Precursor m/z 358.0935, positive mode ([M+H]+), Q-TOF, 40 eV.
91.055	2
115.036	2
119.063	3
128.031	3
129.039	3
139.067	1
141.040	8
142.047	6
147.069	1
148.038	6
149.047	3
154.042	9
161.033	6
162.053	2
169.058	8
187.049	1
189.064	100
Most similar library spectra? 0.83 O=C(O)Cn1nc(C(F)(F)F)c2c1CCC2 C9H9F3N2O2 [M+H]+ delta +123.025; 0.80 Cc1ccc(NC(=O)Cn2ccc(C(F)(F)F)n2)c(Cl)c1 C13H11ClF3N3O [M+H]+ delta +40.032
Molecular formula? C16H15ClF3N3O
Assigned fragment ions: 189.064 C8H8F3N2+; 169.058 C8H7F2N2+; 161.033 C6H4F3N2+; 154.042 C8H9ClN+
Give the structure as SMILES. Cc1ccc(Cl)cc1NC(=O)Cn1nc(C(F)(F)F)c2c1CCC2
